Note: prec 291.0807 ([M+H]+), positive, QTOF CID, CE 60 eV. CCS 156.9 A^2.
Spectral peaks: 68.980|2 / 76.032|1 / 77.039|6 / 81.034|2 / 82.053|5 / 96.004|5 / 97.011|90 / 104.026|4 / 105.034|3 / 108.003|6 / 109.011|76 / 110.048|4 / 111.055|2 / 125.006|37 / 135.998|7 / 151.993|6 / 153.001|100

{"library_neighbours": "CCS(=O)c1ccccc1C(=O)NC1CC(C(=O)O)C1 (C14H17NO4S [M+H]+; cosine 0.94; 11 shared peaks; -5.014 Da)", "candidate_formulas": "C9H17F2O6P (+1.2 ppm), C8H13F3N2O6 (+2.9 ppm), C14H14N2O3S (+3.1 ppm), C13H19ClO3S (-3.2 ppm), C13H16ClFO4 (+4.5 ppm); 54 CHNOPSFCl formulas within 10 ppm", "formula": "C14H14N2O3S", "fragments": "153.001 C7H5O2S+; 151.993 C7H4O2S+; 135.998 C7H4OS+; 125.006 C6H5OS+; 109.011 C6H5S+; 108.003 C6H4S+; 97.011 C5H5S+; 77.039 C6H5+", "smiles": "CCS(=O)c1ccccc1C(=O)Nc1ncccc1O", "name": "2-(ethanesulfinyl)-N-(3-hydroxypyridin-2-yl)benzamide"}
